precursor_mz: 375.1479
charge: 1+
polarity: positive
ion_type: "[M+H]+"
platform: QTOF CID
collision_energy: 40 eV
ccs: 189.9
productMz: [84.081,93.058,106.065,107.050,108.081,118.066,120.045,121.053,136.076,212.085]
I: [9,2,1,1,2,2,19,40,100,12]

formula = C20H23ClN2O3
smiles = N1(C(=O)CNc2ccccc2OC)CCC(Oc2ccccc2Cl)CC1
name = 1-[4-(2-chlorophenoxy)piperidin-1-yl]-2-[(2-methoxyphenyl)amino]ethan-1-one
